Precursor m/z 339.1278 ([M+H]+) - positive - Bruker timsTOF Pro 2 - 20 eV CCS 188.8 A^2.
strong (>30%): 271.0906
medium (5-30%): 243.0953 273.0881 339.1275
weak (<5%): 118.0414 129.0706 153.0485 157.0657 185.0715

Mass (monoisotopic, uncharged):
338.1201
Determine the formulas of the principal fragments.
271.0906 C15H15N2OS+, 243.0953 C14H15N2S+, 185.0715 C11H9N2O+
Composition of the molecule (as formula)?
C18H18N4OS
Substructures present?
amide, benzene ring, imidazole, thiazole
Connectivity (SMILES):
Cc1csc(N(C(=O)c2ccc(Cn3ccnc3)cc2)C2CC2)n1
What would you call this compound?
N-cyclopropyl-4-[(1H-imidazol-1-yl)methyl]-N-(4-methyl-1,3-thiazol-2-yl)benzamide
